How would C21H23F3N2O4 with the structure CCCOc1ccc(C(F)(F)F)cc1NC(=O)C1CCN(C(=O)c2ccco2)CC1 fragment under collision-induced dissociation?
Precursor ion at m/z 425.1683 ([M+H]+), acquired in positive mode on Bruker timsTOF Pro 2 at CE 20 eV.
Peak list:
major (30-100%):
178.087, 206.082, 425.170
minor (0-5%):
95.013, 112.076, 345.104, 405.163
